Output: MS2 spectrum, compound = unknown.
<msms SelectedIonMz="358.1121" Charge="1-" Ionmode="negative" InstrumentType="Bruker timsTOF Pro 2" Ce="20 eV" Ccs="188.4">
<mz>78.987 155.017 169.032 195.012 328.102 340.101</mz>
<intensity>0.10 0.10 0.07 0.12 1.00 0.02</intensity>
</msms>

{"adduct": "[M-H]-", "neutral_losses": "CH2O (formaldehyde) to 328.102", "formula": "C19H21NO4S", "groups": "amide, sulfone, alcohol, benzene ring", "smiles": "CS(=O)(=O)c1ccccc1CC(=O)N1CCc2ccccc2C1CO", "name": "1-[1-(hydroxymethyl)-1,2,3,4-tetrahydroisoquinolin-2-yl]-2-(2-methanesulfonylphenyl)ethan-1-one"}
